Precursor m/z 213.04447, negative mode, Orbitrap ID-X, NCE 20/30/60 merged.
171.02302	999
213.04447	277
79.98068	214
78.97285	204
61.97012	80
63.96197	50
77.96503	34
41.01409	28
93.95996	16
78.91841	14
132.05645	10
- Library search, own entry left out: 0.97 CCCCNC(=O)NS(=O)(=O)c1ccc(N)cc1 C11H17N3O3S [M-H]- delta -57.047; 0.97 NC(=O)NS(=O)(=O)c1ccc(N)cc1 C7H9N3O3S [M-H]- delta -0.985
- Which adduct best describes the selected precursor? [M-H]-
- How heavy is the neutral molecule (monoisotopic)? 214.0524
- MolecularFormula: C7H10N4O2S
- Product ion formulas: 63.96197 O2S-
- Chemotaxonomic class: Benzene and substituted derivatives / Benzenesulfonamides
- Assigned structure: NC(N)=NS(=O)(=O)c1ccc(N)cc1
- What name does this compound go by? sulfaguanidine
